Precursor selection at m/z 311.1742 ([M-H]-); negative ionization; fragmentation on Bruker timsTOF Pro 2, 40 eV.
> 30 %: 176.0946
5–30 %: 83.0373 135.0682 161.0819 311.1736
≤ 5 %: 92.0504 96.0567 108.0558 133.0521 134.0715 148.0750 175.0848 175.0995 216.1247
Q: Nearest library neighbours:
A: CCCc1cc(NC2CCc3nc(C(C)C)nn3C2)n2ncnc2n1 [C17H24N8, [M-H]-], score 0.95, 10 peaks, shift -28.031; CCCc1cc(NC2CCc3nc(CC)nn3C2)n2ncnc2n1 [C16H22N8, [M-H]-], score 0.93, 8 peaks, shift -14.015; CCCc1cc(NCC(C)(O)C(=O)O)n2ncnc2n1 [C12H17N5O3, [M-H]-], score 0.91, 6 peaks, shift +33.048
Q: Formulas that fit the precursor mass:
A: C15H20N8 (+1.2 ppm), C14H24N4O4 (+5.5 ppm), C19H24N2O2 (-7.4 ppm); 23 CHNOPSFCl formulas within 10 ppm
Q: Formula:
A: C15H20N8
Q: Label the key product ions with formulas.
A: 216.1247 C11H14N5-, 176.0946 C8H10N5-, 161.0819 C8H9N4-, 135.0682 C6H7N4-
Q: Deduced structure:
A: CCCc1cc(NC2CCc3nc(C)nn3C2)n2ncnc2n1
Q: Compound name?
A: 2-methyl-N-{5-propyl-[1,2,4]triazolo[1,5-a]pyrimidin-7-yl}-5H,6H,7H,8H-[1,2,4]triazolo[1,5-a]pyridin-6-amine
